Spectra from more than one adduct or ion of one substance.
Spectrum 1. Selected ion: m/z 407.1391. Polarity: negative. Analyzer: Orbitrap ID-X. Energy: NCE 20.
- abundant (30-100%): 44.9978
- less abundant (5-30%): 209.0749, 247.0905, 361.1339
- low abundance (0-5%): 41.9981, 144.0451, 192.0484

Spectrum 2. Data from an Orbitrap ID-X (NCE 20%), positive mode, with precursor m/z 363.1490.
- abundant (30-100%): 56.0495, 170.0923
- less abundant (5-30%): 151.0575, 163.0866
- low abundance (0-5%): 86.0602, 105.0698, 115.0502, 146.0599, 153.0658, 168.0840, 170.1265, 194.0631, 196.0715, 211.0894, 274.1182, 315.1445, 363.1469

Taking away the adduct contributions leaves 362.1409 from 407.1391 as [M+HCOO]-, 362.1417 from 363.1490 as [M+H]+.
formula	C17H22N4O3S
fragments	from the [M+H]+ precursor, 170.0923 C7H12N3O2+; 163.0866 C9H11N2O+; 151.0575 C9H11S+; 105.0698 C8H9+; 56.0495 C3H6N+
smiles	CSCc1cccc(CNC(=O)NC2CCOC2c2nc(C)no2)c1
name	rac-3-[(2R,3S)-2-(3-methyl-1,2,4-oxadiazol-5-yl)oxolan-3-yl]-1-({3-[(methylsulfanyl)methyl]phenyl}methyl)urea
